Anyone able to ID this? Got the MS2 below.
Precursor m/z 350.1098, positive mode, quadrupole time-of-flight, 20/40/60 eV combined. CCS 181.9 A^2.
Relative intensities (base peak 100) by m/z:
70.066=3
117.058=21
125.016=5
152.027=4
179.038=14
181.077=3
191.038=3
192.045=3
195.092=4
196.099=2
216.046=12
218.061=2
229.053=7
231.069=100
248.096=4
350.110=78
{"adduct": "[M+H]+", "formula": "C17H20ClN3OS", "smiles": "C1CC(c2nc(-c3ccccc3Cl)c[nH]2)N(C(=O)C(C)SC)C1"}
